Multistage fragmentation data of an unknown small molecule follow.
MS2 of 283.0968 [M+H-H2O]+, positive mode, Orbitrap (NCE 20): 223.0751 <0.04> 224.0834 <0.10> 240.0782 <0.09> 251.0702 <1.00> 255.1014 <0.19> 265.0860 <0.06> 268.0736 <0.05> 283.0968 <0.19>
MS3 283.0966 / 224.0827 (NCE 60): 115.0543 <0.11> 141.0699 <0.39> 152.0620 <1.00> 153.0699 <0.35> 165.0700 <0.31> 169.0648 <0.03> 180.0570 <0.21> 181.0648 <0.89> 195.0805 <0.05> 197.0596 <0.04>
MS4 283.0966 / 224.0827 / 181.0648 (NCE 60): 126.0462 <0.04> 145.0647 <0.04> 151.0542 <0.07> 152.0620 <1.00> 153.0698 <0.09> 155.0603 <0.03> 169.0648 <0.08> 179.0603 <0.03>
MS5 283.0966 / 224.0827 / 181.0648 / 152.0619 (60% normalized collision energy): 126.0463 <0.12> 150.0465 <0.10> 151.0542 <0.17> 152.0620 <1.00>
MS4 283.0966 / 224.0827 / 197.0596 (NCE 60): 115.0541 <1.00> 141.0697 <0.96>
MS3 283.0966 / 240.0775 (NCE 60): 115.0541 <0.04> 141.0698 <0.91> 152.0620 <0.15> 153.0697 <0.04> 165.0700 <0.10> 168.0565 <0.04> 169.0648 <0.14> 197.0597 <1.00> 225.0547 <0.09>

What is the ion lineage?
C17H15O4+, minus C2H3O2 gives C15H12O2+, minus C2H3O gives C13H9O+, minus CHO gives C12H8+
C17H15O4+, minus C2H3O2 gives C15H12O2+, minus C2H3 gives C13H9O2+
C17H15O4+, minus C2H3O gives C15H12O3+
- Neutral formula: C17H16O5
- Please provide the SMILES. COc1cccc(C(O)C2OC(=O)c3ccccc32)c1OC
